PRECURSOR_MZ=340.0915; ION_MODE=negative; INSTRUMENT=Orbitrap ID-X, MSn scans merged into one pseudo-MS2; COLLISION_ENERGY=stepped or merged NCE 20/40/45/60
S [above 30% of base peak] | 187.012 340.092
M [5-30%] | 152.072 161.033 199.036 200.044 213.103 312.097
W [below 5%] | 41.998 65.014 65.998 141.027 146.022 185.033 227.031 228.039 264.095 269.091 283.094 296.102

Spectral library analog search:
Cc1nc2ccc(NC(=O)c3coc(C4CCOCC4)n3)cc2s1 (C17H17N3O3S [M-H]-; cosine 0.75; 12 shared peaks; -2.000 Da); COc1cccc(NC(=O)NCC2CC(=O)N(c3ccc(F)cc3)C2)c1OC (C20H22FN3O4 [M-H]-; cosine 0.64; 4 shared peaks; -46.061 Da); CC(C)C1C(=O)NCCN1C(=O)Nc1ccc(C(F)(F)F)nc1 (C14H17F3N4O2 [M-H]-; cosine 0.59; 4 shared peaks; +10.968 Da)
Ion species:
[M-H]-
Candidate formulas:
C15H14F3N3O3 (+0.1 ppm), C8H14F3N9OS (-1.9 ppm), C11H21FN3O4PS (+3.9 ppm), C8H20ClN9S2 (+4.7 ppm), C23H16ClN (+4.8 ppm); 42 CHNOPSFCl formulas within 5 ppm
What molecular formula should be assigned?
C15H14F3N3O3
Annotated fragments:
187.012 C7H2F3N2O-, 161.033 C6H4F3N2-, 152.072 C8H10NO2-
Structure, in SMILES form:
O=C(Nc1ccc(C(F)(F)F)nc1)c1coc(C2CCOCC2)n1
